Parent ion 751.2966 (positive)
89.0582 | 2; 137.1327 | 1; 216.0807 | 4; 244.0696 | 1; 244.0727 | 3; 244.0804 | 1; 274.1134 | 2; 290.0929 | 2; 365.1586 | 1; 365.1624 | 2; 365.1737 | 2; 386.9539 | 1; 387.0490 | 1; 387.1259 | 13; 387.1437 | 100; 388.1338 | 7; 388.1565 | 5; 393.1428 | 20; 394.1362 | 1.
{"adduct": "[2M+Na]+", "neutral_mass": "364.1535", "formula": "C20H20N4O3", "fragments": "387.1437 C20H20N4NaO3+", "groups": "amide; benzene ring", "smiles": "O=C(CN(C)C(=O)c1n[nH]c(=O)c2ccccc12)Nc1cc(C)ccc1C", "instrument": "Bruker timsTOF Pro 2", "collision_energy": "40 eV", "ccs": "262.7"}
